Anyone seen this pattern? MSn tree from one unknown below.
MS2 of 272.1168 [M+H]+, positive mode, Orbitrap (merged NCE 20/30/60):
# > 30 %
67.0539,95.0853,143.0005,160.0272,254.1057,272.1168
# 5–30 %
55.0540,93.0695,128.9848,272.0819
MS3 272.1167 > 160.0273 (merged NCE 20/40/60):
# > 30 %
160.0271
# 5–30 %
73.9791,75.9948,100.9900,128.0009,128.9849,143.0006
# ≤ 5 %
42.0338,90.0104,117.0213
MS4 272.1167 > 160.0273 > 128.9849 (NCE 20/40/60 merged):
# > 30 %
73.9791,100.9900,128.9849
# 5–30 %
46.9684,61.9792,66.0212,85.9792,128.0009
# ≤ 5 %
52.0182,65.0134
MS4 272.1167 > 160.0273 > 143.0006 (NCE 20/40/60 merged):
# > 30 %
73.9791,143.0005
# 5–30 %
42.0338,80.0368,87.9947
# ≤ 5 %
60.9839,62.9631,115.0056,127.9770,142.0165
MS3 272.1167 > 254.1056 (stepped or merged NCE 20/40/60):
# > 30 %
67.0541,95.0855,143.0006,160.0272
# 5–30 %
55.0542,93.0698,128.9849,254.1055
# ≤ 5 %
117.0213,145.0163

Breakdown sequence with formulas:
C12H19ClN3O2+ -(C7H12O)-> C5H7ClN3O+ -(CH5N)-> C4H2ClN2O+
C12H19ClN3O2+ -(C7H12O)-> C5H7ClN3O+ -(H3N)-> C5H4ClN2O+
C12H19ClN3O2+ -(H2O)-> C12H17ClN3O+
{"formula": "C12H18ClN3O2", "smiles": "COc1ncc(Cl)c(NCC2(O)CCCCC2)n1"}
